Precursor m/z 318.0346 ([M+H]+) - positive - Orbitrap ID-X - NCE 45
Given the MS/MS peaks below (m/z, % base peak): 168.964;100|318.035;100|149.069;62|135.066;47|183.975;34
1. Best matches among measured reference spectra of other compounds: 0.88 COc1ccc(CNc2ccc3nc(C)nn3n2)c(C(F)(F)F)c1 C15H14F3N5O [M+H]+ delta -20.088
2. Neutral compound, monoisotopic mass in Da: 317.0276
3. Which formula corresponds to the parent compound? C13H12BrN5
4. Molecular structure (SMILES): Cc1nnc2ccc(NCc3ccc(Br)cc3)nn12
5. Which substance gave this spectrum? N-[(4-bromophenyl)methyl]-3-methyl-[1,2,4]triazolo[4,3-b]pyridazin-6-amine
